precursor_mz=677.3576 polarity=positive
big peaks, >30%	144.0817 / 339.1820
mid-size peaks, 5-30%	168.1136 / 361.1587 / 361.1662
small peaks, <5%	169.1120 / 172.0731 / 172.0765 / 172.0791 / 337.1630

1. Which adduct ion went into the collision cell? [2M+H]+
2. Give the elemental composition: C19H22N4O2
3. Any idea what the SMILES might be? n1(C)cc(CC(=O)N2CCCC(c3noc(C)n3)C2)c2ccccc21
4. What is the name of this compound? 1-[3-(5-methyl-1,2,4-oxadiazol-3-yl)piperidin-1-yl]-2-(1-methyl-1H-indol-3-yl)ethan-1-one
5. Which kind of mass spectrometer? Bruker timsTOF Pro 2
6. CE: 20/40/60 eV combined
7. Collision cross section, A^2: 253.5
